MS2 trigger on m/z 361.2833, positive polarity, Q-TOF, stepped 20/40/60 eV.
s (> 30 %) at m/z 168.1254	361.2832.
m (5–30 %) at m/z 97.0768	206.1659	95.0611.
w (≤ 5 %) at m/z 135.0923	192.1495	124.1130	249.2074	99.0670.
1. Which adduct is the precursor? [M+H]+
2. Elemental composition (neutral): C18H32N8
3. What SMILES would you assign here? CCN1CCCC(CN(C)Cc2nnnn2C(C)C)C1c1cnn(C)c1
